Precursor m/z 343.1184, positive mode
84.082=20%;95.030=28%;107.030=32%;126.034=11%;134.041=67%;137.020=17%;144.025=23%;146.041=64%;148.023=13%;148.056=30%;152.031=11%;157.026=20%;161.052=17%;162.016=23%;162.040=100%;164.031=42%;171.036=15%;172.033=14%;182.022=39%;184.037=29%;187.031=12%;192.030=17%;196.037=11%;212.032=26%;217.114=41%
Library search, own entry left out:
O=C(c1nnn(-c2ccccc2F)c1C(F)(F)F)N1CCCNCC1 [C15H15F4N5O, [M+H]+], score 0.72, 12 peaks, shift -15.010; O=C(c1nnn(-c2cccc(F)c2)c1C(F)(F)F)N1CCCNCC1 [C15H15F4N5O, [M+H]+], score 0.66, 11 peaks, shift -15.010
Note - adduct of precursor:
[M+H]+
Formula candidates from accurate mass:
C15H14F4N4O (+2.2 ppm), C11H23ClN4O4S (-5.1 ppm), C14H24F2O3S2 (-6.9 ppm); 81 CHNOPSFCl formulas within 10 ppm
Which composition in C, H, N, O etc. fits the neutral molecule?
C15H14F4N4O
Can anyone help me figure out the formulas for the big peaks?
84.082 C5H10N+
Which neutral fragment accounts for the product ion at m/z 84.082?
C10H5F4N3O
What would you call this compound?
1-[1-(4-fluorophenyl)-5-(trifluoromethyl)-1H-1,2,3-triazole-4-carbonyl]piperidine
Connectivity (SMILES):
C1CCCCN1C(=O)c1nnn(-c2ccc(F)cc2)c1C(F)(F)F
Instrument:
Bruker timsTOF Pro 2
Energy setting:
60 eV
CCS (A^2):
170.6
